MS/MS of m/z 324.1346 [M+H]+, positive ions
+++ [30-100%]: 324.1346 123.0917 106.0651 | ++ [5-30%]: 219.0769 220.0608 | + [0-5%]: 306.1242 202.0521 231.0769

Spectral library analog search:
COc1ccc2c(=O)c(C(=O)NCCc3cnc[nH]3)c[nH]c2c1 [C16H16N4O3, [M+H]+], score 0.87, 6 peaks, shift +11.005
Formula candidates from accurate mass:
C11H22F4NO3P (-0.1 ppm), C18H17N3O3 (+1.0 ppm), C14H21F3NO2P (+3.5 ppm), C15H24ClF2NS (-4.0 ppm), C16H22NO4P (-4.1 ppm); 21 CHNOPSFCl formulas within 5 ppm
Q: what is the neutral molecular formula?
C18H17N3O3
Label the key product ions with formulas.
219.0769 C11H11N2O3+; 123.0917 C7H11N2+; 106.0651 C7H8N+
Ring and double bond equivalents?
12
Groups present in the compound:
amide, methoxy, benzene ring, pyridine
Report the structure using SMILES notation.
COc1ccc2c(=O)c(C(=O)NCCc3ccccn3)c[nH]c2c1
MS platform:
Orbitrap ID-X
Which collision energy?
NCE 20%
